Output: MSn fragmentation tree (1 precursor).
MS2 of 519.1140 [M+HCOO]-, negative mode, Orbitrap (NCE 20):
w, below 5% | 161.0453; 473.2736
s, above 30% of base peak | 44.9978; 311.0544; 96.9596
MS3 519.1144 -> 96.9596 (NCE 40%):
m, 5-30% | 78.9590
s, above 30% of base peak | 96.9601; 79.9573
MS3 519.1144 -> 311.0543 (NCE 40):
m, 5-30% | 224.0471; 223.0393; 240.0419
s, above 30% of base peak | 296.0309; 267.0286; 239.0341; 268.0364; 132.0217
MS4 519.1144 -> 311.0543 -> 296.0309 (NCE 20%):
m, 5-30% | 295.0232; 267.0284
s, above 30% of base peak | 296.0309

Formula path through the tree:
C24H23O13- -(C7H12O7)-> C17H11O6- -(CH3)-> C16H8O6-
Q: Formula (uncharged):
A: C23H22O11
Q: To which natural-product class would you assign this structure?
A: Shikimates and Phenylpropanoids / Isoflavonoids
Q: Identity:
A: 5-Methoxy-4'-(beta-D-glucopyranosyloxy)-6,7-(methylenedioxy)isoflavone
Q: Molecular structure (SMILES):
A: COc1c2c(cc3occ(-c4ccc(OC5OC(CO)C(O)C(O)C5O)cc4)c(=O)c13)OCO2
